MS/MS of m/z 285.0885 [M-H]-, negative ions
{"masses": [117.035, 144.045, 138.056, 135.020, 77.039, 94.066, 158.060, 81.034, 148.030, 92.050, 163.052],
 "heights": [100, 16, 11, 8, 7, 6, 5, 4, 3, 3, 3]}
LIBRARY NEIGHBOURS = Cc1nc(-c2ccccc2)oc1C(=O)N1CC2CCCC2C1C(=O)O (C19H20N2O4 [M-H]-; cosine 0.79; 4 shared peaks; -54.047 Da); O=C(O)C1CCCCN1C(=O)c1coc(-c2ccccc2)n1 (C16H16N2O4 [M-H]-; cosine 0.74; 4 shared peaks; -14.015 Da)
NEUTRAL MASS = 286.0954
FORMULA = C15H14N2O4
PRECURSOR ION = C15H13N2O4-
FRAGMENTS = 144.045 C9H6NO-, 135.020 C6H3N2O2-, 77.039 C6H5-
SMILES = O=C(O)CN(C(=O)c1coc(-c2ccccc2)n1)C1CC1
INSTRUMENT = Bruker timsTOF Pro 2
COLLISION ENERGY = 40 eV
CCS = 173.2
